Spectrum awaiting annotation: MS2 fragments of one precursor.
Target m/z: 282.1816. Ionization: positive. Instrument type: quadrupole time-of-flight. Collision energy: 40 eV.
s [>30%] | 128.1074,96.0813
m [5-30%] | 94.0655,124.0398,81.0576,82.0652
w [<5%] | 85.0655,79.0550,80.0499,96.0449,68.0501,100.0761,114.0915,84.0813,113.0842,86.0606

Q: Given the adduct [M+H]+, what is the neutral mass? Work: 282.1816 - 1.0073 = 281.1743 Da.
Considering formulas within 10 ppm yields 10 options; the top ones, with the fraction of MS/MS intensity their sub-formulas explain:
C14H23N3O3 +1.4 ppm, 100%
C11H24FN3O4 -2.7 ppm, 50%
C9H24ClN7O +4.4 ppm, 55%
C12H28NO4P -4.5 ppm, 52%
C8H24N7O2P +5.0 ppm, 84%
Selected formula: C14H23N3O3 (error +1.4 ppm, RDBE 5).
Explained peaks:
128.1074 C7H14NO+, loss of C7H10N2O2
124.0398 C6H6NO2+, loss of C8H18N2O
96.0813 C6H10N+, loss of C8H14N2O3
94.0655 C6H8N+, loss of C8H16N2O3
85.0655 C5H9O+, loss of C9H15N3O2
82.0652 C5H8N+, loss of C9H16N2O3
81.0576 C5H7N+, loss of C9H17N2O3
80.0499 C5H6N+, loss of C9H18N2O3
79.0550 C6H7+, loss of C8H17N3O3
Substructure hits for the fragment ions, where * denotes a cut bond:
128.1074 *CC1CC(OC)CN1C
124.0398 *C(=O)Cc1cc(C)on1
96.0813 *CC1CC(*)CN1C
94.0655 *CC1CC(*)CN1C
Annotation: COC1CC(CN(C)C(=O)Cc2cc(C)on2)N(C)C1, C14H23N3O3
